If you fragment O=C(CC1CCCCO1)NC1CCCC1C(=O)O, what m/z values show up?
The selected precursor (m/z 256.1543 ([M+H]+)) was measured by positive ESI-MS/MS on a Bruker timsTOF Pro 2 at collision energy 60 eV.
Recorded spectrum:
# abundant (> 30 %)
85.0650 [C5H9O+]; 95.0496 [C6H7O+]
# less abundant (5–30 %)
67.0545 [C5H7+]; 79.0542 [C6H7+]; 81.0699 [C6H9+]; 84.0809 [C5H10N+]; 112.0759 [C6H10NO+]
# low abundance (≤ 5 %)
77.0382 [C6H5+]
CCS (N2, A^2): 158.0
